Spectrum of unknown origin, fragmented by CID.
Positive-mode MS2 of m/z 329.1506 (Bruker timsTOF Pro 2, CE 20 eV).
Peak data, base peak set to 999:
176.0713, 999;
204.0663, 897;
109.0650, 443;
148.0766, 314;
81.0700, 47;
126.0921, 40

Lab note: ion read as [M+H]+, so M = 329.1506 - 1.0073 = 328.1433 Da.
Within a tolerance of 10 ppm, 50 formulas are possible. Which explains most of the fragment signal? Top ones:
C11H20N8O2S +1.0 ppm, 100%
C18H20N2O4 +3.1 ppm, 100%
C13H21ClN6O2 +5.7 ppm, 100%
C12H21N6O3P +6.2 ppm, 100%
C11H17FN8O3 +7.8 ppm, 100%
Candidate C18H20N2O4 preferred (+3.1 ppm, RDBE 10); candidates such as C11H20N8O2S achieve the same coverage only with more heteroatom kinds.
Reading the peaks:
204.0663 C11H10NO3+, loss of C7H11NO
176.0713 C10H10NO2+, loss of C8H11NO2
148.0766 C9H10NO+, loss of C9H11NO3
109.0650 C7H9O+, loss of C11H12N2O3
81.0700 C6H9+, loss of C12H12N2O4
Explained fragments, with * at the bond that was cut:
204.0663 *C(=O)CN1C(=O)C(C)Oc2ccccc21
176.0713 *CN1C(=O)C(C)Oc2ccccc21
109.0650 *C(C)Cc1ccco1
Here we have N-[1-(furan-2-yl)propan-2-yl]-2-(2-methyl-3-oxo-3,4-dihydro-2H-1,4-benzoxazin-4-yl)acetamide, C18H20N2O4, whose SMILES is CC(Cc1ccco1)NC(=O)CN1C(=O)C(C)Oc2ccccc21.
